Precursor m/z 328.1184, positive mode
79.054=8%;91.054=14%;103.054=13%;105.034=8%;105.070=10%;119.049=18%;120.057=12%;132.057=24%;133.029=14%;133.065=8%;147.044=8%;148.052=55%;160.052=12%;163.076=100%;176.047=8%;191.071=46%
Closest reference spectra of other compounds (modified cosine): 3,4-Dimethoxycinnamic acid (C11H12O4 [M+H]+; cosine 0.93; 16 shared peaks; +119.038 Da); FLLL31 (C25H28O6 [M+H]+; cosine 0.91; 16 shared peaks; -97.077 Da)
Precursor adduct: [M+H]+
Proposed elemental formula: C18H17NO5
Precursor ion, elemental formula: C18H18NO5+
Which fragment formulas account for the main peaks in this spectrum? 191.071 C11H11O3+; 163.076 C10H11O2+; 148.052 C9H8O2+; 133.029 C8H5O2+; 132.057 C9H8O+; 119.049 C8H7O+; 103.054 C8H7+; 91.054 C7H7+
rdbe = 11
Into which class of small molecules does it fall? Phenylpropanoids and polyketides > Cinnamic acids and derivatives > Cinnamic acid amides
What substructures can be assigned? carboxylic acid; amide; methoxy; benzene ring
Name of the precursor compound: tranilast
Structure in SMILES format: COc1ccc(C=CC(=O)Nc2ccccc2C(=O)O)cc1OC
Which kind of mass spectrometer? Orbitrap ID-X
Which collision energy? NCE 60%
